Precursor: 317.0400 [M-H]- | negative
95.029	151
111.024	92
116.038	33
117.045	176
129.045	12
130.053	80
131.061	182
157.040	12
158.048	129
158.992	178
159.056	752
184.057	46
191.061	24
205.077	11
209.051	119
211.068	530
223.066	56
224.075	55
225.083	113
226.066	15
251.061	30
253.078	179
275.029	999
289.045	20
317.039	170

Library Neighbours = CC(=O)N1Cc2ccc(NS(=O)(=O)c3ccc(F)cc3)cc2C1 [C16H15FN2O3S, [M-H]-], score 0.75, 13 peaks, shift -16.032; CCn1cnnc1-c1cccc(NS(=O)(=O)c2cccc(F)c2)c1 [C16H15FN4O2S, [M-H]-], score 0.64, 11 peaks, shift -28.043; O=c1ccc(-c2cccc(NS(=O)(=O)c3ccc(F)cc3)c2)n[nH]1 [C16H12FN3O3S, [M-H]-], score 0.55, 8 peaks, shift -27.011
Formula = C15H11FN2O3S
Precursor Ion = C15H10FN2O3S-
Fragments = 159.056 C9H7N2O-; 158.992 C6H4FO2S-; 158.048 C9H6N2O-; 131.061 C8H7N2-
Rdbe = 11
Groups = aniline nitrogen; sulfonamide; benzene ring; aryl fluoride
Smiles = O=S(=O)(Nc1cccc(-c2ncco2)c1)c1cccc(F)c1
Instrument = Bruker timsTOF Pro 2
Collision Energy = 40 eV
Ccs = 180.3
